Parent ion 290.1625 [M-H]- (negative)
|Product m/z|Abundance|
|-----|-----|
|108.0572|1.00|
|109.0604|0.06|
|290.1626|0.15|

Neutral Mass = 291.1695
Formula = C14H21N5O2
Fragments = 108.0572 C5H6N3-
Groups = amide, lactam
Smiles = CC1CC(=O)NC(C(=O)NCCn2cnnc2C2CC2)C1
Instrument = Bruker timsTOF Pro 2
Collision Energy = 20/40/60 eV combined
Ccs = 175.7
